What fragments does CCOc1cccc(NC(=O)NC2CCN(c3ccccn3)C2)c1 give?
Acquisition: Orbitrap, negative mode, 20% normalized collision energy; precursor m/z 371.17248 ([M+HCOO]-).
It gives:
masses = [44.99768,136.07619,325.16708]
heights = [56,100,41]
annotation = ["","C8H10NO-","C18H21N4O2-"]
